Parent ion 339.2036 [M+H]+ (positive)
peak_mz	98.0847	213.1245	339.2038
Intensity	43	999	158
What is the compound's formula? C16H26N4O4. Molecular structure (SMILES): CC(C)Cc1noc(CN2CCN(C3(C(=O)O)CCOC3)CC2)n1. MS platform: Bruker timsTOF Pro 2. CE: 20 eV. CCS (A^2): 180.0.
